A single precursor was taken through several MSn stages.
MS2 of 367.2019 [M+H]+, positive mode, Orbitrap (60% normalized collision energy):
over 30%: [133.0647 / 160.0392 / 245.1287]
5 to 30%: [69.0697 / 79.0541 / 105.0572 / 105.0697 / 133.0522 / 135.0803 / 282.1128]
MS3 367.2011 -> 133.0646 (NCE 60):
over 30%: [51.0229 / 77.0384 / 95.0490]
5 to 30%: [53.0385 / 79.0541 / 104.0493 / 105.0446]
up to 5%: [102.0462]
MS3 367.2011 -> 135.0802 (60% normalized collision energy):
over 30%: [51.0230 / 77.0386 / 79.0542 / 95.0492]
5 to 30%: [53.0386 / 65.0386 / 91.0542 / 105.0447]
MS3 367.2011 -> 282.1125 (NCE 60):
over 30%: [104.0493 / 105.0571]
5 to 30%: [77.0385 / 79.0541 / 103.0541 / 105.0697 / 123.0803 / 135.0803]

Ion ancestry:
C22H27N2O3+ -(C13H18N2O2)-> C9H9O+
C22H27N2O3+ -(C13H16N2O2)-> C9H11O+
C22H27N2O3+ -(C5H11N)-> C17H16NO3+
Question: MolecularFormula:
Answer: C22H26N2O3
Question: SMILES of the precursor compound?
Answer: CCc1cccc(OCC(=O)Nc2cccc(C(=O)N3CCCCC3)c2)c1
Question: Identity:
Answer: 2-(3-ethylphenoxy)-N-[3-(1-piperidinylcarbonyl)phenyl]acetamide
